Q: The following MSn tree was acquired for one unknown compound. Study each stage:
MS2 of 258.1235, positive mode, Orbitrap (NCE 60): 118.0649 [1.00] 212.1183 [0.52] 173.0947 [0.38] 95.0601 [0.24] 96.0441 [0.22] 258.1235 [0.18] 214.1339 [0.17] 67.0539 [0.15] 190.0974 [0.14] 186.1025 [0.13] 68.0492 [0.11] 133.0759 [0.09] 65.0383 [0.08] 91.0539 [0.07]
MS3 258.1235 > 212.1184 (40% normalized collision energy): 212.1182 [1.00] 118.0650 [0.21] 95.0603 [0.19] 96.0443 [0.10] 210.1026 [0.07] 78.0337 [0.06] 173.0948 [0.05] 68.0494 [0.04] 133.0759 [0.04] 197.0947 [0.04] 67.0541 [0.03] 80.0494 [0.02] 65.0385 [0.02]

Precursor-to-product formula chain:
C14H16N3O2+ -(CH2O2)-> C13H14N3+
{"adduct": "[M+H]+", "formula": "C14H15N3O2", "name": "3-(3-methylphenyl)-5H,6H,7H,8H-[1,2,4]triazolo[4,3-a]pyridine-6-carboxylic acid", "smiles": "Cc1cccc(-c2nnc3n2CC(C(=O)O)CC3)c1"}
